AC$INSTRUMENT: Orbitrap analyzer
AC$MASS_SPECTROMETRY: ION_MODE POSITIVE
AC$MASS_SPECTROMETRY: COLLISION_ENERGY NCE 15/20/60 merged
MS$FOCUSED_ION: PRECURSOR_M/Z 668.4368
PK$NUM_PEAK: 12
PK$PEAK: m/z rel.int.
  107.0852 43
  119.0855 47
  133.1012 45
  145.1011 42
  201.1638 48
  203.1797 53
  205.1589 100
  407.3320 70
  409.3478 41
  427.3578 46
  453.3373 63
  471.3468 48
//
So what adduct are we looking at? [M+NH4]+. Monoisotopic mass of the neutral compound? 650.4030. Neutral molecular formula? C36H58O10. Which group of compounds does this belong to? Prenol lipids / Triterpenoids. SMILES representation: CC1(C)CCC2(C(=O)OC3OC(CO)C(O)C(O)C3O)CCC3(C)C(=CCC4C5(C)CC(O)C(O)C(C)(C)C5CCC43C)C2C1O. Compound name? Arjunetin. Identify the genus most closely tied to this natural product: Terminalia.
